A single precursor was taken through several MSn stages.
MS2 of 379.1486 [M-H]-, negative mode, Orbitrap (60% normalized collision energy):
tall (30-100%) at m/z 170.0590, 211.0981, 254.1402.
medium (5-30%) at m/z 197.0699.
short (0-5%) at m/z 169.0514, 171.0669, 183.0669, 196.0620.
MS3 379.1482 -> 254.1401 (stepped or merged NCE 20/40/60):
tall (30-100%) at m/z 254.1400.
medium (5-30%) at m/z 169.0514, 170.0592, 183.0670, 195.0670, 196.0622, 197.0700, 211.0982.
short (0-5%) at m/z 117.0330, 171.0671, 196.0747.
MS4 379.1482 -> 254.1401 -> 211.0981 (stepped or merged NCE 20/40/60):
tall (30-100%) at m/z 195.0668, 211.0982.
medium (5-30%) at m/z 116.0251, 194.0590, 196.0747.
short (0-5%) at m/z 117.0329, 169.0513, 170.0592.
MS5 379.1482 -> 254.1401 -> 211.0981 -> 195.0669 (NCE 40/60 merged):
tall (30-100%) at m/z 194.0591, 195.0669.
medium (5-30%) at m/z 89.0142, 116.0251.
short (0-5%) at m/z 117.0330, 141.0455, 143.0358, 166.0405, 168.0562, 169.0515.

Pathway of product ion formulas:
C17H18F3N6O- -(C3H2F3NO)-> C14H16N5- -(C2H5N)-> C12H11N4- -(CH4)-> C11H7N4-
Q: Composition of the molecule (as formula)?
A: C17H19F3N6O
Q: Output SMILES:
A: CCC1CN(C(=O)NCC(F)(F)F)CC1c1cnc2cnc3[nH]ccc3n12
Q: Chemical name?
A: Upadacitinib
